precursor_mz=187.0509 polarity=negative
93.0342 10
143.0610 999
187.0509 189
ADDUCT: [M-H]-
NEUTRAL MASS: 188.0586
CANDIDATE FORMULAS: C7H12ClF3 (+1.1 ppm), C10H8N2O2 (-2.1 ppm), C5H9ClN6 (+2.4 ppm), C5H8F4N2O (+4.8 ppm)
FORMULA: C10H8N2O2
FRAGMENTS: 143.0610 C9H7N2-
SMILES: c12cc(C(=O)O)c(C)cc1nccn2
INSTRUMENT: Orbitrap ID-X
COLLISION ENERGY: NCE 15
